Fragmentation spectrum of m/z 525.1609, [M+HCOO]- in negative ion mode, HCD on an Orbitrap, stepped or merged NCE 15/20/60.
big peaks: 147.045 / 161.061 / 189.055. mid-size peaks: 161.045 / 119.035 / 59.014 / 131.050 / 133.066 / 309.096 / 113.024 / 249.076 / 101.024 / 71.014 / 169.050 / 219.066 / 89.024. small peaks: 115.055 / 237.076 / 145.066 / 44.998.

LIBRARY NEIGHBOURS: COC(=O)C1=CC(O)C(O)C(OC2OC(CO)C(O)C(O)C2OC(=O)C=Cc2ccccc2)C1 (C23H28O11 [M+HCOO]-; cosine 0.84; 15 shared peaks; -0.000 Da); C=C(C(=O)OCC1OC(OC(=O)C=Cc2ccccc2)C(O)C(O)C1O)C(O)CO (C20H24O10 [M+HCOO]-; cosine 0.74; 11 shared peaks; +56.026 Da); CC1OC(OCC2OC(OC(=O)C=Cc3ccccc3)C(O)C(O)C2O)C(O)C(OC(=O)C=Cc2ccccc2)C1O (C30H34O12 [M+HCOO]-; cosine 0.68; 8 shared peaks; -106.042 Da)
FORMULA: C23H28O11
CLASS: Lipids and lipid-like molecules > Fatty Acyls > Fatty acyl glycosides
SMILES: COC(=O)C1=CC(O)C(O)C(OC2OC(COC(=O)C=Cc3ccccc3)C(O)C(O)C2O)C1
